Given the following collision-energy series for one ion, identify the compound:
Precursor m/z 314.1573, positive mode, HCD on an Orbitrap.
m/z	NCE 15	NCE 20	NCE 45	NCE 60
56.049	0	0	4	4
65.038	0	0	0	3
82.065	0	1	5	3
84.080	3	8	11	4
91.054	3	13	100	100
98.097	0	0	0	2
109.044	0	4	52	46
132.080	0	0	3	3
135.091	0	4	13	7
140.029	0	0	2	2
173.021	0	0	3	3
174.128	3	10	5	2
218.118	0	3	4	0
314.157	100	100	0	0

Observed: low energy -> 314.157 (C19H24NOS+) base peak; high energy -> 91.054 (C7H7+) base peak.
1. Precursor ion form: [M+H]+
2. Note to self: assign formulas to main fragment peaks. 91.054 C7H7+, 84.080 C5H10N+
3. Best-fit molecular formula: C19H23NOS
4. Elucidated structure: CSc1ccc(OC2CCN(Cc3ccccc3)CC2)cc1
